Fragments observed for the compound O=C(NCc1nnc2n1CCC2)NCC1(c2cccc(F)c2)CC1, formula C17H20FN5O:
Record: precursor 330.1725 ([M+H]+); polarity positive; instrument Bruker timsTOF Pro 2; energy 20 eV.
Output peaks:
mz:
139.098 330.173 165.078 122.072
RelativeIntensity:
1.00 0.72 0.42 0.10
